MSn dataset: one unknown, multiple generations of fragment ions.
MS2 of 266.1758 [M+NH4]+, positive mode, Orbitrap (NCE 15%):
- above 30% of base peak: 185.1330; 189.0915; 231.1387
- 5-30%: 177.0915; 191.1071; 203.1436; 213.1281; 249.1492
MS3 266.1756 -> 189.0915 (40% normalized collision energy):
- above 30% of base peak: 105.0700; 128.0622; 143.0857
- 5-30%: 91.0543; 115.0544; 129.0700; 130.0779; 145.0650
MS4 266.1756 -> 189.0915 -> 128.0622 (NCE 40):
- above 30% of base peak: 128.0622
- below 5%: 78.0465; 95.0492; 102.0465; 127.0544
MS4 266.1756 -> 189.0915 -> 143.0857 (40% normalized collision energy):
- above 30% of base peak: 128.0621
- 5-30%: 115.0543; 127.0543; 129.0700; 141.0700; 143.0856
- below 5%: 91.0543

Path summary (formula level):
C15H24NO3+ -(C3H11NO)-> C12H13O2+ -(C2H5O2)-> C10H8+
C15H24NO3+ -(C3H11NO)-> C12H13O2+ -(CH2O2)-> C11H11+
- What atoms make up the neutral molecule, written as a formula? C15H20O3
- Which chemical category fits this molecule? Prenol lipids / Terpene lactones
- Which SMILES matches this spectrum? C=C1C(=O)OC23C1CCC(C)C2CCC1(C)OC13
- Identify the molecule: Arteannuin B
- Which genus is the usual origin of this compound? Artemisia
